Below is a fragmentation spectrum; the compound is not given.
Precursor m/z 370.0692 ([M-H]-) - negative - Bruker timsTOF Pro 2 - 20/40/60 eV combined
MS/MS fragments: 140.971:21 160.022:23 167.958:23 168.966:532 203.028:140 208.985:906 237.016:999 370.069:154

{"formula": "C18H17N3O2S2", "smiles": "Cc1ccc(NC(=O)Cc2nc3sc4c(c3c(=O)[nH]2)CCCS4)cc1"}
